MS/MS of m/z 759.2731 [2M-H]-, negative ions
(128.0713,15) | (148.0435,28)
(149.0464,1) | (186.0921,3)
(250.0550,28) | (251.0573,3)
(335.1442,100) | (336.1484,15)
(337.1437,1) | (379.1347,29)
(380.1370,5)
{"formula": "C18H24N2O5S", "smiles": "O=C(O)C1CCCN(S(=O)(=O)C2CCCN(C(=O)c3ccccc3)C2)C1", "instrument": "Bruker timsTOF Pro 2", "collision_energy": "60 eV", "ccs": "255.8"}
